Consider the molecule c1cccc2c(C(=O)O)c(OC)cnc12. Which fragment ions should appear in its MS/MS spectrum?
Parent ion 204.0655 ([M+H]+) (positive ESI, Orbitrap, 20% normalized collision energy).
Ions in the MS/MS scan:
STRONG [above 30% of base peak]: 204.066 [C11H10NO3+] | MEDIUM [5-30%]: 128.049 [C9H6N+] | WEAK [below 5%]: 145.052 [C9H7NO+],160.076 [C10H10NO+]
